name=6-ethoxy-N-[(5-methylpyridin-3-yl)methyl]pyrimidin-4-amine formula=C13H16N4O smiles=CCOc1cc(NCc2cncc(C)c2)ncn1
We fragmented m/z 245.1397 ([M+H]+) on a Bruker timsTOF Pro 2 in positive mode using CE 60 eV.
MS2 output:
77.039 999
78.034 91
79.055 424
80.050 83
92.050 373
94.066 159
106.066 808
107.073 709
117.057 43
118.065 61
121.076 45
145.076 76
CCS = 162.9
